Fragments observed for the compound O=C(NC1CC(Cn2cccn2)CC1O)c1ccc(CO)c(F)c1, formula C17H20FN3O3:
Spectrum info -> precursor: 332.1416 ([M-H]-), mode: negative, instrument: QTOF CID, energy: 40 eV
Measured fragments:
67.0307	83	C3H3N2-
83.0506	25	C5H7O-
95.0302	14	C6H4F-
105.0348	51	C7H5O-
125.0404	65	C7H6FO-
168.0461	100	C8H7FNO2-
206.0929	18	C10H12N3O2-
209.0493	28	C10H8FNO3-
232.0773	13
262.0887	47
264.1037	12	C14H15FNO3-
282.1255	37
302.1300	11	C16H17FN3O2-
314.1310	36	C17H17FN3O2-
330.1268	24
332.1418	18	C17H19FN3O3-
